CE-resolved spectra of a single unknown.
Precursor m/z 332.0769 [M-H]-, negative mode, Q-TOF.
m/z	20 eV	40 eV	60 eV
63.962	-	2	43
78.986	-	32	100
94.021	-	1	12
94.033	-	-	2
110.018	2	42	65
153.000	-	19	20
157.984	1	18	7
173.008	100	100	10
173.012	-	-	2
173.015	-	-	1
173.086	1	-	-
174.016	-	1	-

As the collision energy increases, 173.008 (C7H6FO2S-) gives way to 78.986 (CH3O2S-) as the dominant ion.
- Major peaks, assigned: 173.008 C7H6FO2S-; 157.984 C6H3FO2S-; 94.021 C6H3F-; 78.986 CH3O2S-; 63.962 O2S-
- Molecular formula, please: C17H16FNO3S
- Structure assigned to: N-({bicyclo[4.2.0]octa-1,3,5-trien-7-yl}methyl)-2-fluoro-5-methanesulfonylbenzamide
- What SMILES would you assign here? CS(=O)(=O)c1ccc(F)c(C(=O)NCC2Cc3ccccc32)c1
